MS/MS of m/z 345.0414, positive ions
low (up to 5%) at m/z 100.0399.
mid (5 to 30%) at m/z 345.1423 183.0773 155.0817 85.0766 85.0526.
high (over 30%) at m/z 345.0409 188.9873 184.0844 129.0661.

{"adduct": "[M+H]+", "candidate_formulas": "C16H7F3N4S (-0.7 ppm), C10H7ClF2N8O2 (-2.1 ppm), C14H14Cl2N2O4 (+3.1 ppm), C18H8ClF3N2 (+3.8 ppm); 132 CHNOPSFCl formulas within 10 ppm", "formula": "C14H14Cl2N2O4", "fragments": "188.9873 C8H7Cl2O+; 184.0844 C8H12N2O3+; 183.0773 C8H11N2O3+; 155.0817 C7H11N2O2+; 129.0661 C5H9N2O2+", "rdbe": "8", "smiles": "CC(Oc1ccc(Cl)c(Cl)c1)C(=O)N1CC2(CNC(=O)O2)C1", "name": "2-[2-(3,4-dichlorophenoxy)propanoyl]-5-oxa-2,7-diazaspiro[3.4]octan-6-one", "instrument": "Bruker timsTOF Pro 2", "collision_energy": "20 eV"}
